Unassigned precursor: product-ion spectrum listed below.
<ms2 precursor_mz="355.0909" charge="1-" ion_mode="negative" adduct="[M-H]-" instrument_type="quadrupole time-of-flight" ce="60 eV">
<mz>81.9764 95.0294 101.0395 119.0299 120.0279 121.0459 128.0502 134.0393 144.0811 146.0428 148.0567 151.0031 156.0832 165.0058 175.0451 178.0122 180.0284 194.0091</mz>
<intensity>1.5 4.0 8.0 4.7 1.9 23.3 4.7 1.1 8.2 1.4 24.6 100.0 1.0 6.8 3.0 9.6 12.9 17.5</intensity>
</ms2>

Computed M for [M-H]-: 355.0909 + 1.0073 = 356.0982
Note: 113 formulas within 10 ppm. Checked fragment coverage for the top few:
C14H17F5N2OS 0.0 ppm, 100%
C12H14F2N8OS +0.7 ppm, 100%
C14H20N4O3S2 +1.4 ppm, 100%
C17H16F4N2S +3.2 ppm, 100%
C19H17FN2O2S -3.7 ppm, 100%
C14H20N4O3S2 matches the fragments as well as C19H17FN2O2S; still, the formula is C19H17FN2O2S (-3.7 ppm, RDBE 12).
Fragment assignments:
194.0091 C9H5FNOS-, loss of C10H11NO
180.0284 C9H7FNS-, loss of C10H9NO2
178.0122 C9H5FNS-, loss of C10H11NO2
144.0811 C10H10N-, loss of C9H6FNO2S
101.0395 C8H5-, loss of C11H11FN2O2S
Putative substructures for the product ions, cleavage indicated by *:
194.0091 *n1c(-c2cccc(F)c2)csc1=O
Name: N-(4-ethylphenyl)-2-[4-(3-fluorophenyl)-2-oxo-2,3-dihydro-1,3-thiazol-3-yl]acetamide; Formula: C19H17FN2O2S; SMILES: CCc1ccc(NC(=O)Cn2c(-c3cccc(F)c3)csc2=O)cc1
